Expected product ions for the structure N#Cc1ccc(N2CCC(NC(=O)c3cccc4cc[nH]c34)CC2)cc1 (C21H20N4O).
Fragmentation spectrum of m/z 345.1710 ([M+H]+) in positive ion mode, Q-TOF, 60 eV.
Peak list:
Product m/z | Abund (%)
--- | ---
89.0393 | 12
116.0500 | 100
144.0453 | 28
